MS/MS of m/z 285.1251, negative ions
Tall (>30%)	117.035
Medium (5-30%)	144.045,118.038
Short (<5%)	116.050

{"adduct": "[M-H]-", "formula": "C16H18N2O3", "smiles": "c1nc(-c2ccccc2)c(C(=O)NC(C)(CO)C2CC2)o1", "instrument": "Bruker timsTOF Pro 2", "collision_energy": "40 eV", "ccs": "168.7"}
